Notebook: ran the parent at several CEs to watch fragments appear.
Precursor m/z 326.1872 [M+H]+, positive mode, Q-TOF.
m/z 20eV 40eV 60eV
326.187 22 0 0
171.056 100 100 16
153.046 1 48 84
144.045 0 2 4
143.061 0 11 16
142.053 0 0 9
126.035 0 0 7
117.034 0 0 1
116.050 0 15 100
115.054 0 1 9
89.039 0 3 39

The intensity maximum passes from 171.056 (C10H7N2O+) at low energy to 116.050 (C8H6N+) at high energy.
{"fragments": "171.056 C10H7N2O+; 153.046 C10H5N2+; 143.061 C9H7N2+; 116.050 C8H6N+; 89.039 C7H5+", "formula": "C19H23N3O2", "smiles": "O=C(c1ccccc1-c1cn[nH]c1)N1CCOCC(C2CCC2)C1"}
